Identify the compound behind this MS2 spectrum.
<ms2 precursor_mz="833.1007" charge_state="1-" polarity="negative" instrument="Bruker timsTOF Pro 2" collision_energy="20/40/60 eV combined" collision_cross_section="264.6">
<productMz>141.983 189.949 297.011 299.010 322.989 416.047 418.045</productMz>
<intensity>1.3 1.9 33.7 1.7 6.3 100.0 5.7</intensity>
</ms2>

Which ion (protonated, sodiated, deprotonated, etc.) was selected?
[2M-H]-
Proposed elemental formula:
C19H16ClN3O4S
What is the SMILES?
c1c(NC(=O)Nc2ccccc2)cccc1NS(=O)(=O)c1cccc(Cl)c1O
